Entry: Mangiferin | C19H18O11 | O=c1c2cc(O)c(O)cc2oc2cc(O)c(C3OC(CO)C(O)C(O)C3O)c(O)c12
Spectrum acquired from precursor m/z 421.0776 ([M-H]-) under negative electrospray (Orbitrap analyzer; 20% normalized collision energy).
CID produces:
- +++, 30-100%: 301.0341 [C15H9O7-] 331.0445 [C16H11O8-] 421.0765 [C19H17O11-]
- ++, 5-30%: 403.0672 [C19H15O10-]
